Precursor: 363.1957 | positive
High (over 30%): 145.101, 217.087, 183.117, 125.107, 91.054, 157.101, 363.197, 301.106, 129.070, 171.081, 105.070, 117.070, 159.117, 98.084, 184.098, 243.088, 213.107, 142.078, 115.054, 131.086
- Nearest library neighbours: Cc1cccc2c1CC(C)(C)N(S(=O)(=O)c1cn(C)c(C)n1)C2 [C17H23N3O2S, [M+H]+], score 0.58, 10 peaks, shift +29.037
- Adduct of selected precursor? [M+H-2H2O]+
- Which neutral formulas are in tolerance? C24H30O5 (+0.6 ppm), C18H36Cl2N2O3 (-1.9 ppm), C16H34N2O7S (+2.2 ppm), C17H33ClF2N4S (+3.3 ppm); 36 CHNOPSFCl formulas within 5 ppm
- Formula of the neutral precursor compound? C24H30O5
- Which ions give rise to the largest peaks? 217.087 C13H13O3+; 183.117 C14H15+; 157.101 C12H13+; 145.101 C11H13+; 91.054 C7H7+
- Class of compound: Fatty Acyls / Fatty alcohols
- Identify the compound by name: beraprost
- SMILES: CC#CCC(C)C(O)C=CC1C(O)CC2Oc3c(CCCC(=O)O)cccc3C21
- Instrument: Orbitrap ID-X
- Which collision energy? stepped or merged NCE 20/30/60
